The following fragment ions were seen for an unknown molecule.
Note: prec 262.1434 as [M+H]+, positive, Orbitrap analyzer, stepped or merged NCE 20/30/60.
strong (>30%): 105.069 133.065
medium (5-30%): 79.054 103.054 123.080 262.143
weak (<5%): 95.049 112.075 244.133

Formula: C15H19NO3
Smiles: Cc1cc(C)cc(C(=O)N2CCCC(C(=O)O)C2)c1
Name: 1-(3,5-dimethylbenzoyl)piperidine-3-carboxylic acid
